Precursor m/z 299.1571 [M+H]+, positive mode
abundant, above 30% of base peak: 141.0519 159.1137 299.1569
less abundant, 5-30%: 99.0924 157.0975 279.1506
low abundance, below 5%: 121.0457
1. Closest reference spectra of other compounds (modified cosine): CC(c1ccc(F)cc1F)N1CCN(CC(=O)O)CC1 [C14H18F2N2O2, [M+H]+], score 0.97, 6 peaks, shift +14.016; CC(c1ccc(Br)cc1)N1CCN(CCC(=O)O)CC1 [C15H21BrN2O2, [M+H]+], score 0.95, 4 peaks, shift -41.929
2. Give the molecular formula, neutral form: C15H20F2N2O2
3. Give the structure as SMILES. CC(c1ccc(F)cc1F)N1CCN(CCC(=O)O)CC1
4. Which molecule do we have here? 3-{4-[1-(2,4-difluorophenyl)ethyl]piperazin-1-yl}propanoic acid
5. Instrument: Bruker timsTOF Pro 2
6. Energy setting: 20 eV
7. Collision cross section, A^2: 169.0
